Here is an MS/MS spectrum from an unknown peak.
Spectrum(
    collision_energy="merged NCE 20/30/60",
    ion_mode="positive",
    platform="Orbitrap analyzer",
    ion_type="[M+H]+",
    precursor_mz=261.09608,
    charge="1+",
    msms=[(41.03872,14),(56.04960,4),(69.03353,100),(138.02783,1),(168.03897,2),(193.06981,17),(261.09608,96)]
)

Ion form [M+H]+; neutral M computed as 261.09608 - 1.0073 = 260.0888.
Got 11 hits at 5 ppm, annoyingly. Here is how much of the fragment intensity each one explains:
C10H11F3N4O +1.2 ppm, 99%
C8H8N10O +2.1 ppm, 99%
C12H17FO3S +2.2 ppm, 95%
C11H16O7 -3.1 ppm, 95%
Coverage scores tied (C10H11F3N4O, C8H8N10O); formula set to C10H11F3N4O (+1.2 ppm, RDBE 6).
Assign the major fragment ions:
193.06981 C6H8F3N4+, loss of C4H4O
69.03353 C4H5O+, loss of C6H7F3N4
56.04960 C3H6N+, loss of C7H6F3N3O
41.03872 C3H5+, loss of C7H7F3N4O
Explained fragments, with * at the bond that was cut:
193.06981 *N1CCn2c(nnc2C(F)(F)F)C1
69.03353 *C(=O)C1CC1
Output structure O=C(C1CC1)N1CCn2c(nnc2C(F)(F)F)C1, formula C10H11F3N4O.
